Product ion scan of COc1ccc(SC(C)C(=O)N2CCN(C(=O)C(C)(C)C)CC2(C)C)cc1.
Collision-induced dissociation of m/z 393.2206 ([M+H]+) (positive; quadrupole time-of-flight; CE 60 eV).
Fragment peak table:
m/z 98.0604 I 100.0 <C5H8NO+>
m/z 99.0681 I 68.7 <C5H9NO+>
m/z 108.0588 I 22.1
m/z 128.1074 I 16.1 <C7H14NO+>
m/z 134.0727 I 23.4 <C9H10O+>
m/z 137.1075 I 16.2 <C8H13N2+>
m/z 138.0134 I 8.5 <C7H6OS+>
m/z 139.0217 I 37.4 <C7H7OS+>
m/z 151.1234 I 17.8 <C9H15N2+>
m/z 167.0527 I 22.2 <C9H11OS+>
m/z 181.1702 I 9.3 <C11H21N2+>
m/z 182.1543 I 9.8 <C11H20NO+>
CCS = 192.7
